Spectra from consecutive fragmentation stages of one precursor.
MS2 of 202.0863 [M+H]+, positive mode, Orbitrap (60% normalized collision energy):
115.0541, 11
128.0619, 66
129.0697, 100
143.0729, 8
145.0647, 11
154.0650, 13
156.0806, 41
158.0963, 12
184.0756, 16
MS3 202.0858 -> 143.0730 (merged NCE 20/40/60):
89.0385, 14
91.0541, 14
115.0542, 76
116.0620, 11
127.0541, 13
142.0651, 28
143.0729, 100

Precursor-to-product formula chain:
C12H12NO2+ -(C2H3O2)-> C10H9N+
1. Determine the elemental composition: C12H11NO2
2. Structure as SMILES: Cc1nc2ccccc2c(C)c1C(=O)O
